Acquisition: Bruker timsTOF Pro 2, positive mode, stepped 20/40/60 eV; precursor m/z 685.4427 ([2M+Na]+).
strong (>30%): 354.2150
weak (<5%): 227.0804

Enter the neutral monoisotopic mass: 331.2260
Anyone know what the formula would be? C19H29N3O2
Which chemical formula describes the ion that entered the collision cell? C38H58N6NaO4+
Which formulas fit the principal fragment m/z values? 354.2150 C19H29N3NaO2+, 227.0804 C13H11N2O2+
Report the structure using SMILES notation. CC(=O)Nc1ccc(CCNC(=O)NC2CC(C)CC(C)C2)cc1
Can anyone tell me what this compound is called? N-[4-(2-{[(3,5-dimethylcyclohexyl)carbamoyl]amino}ethyl)phenyl]acetamide
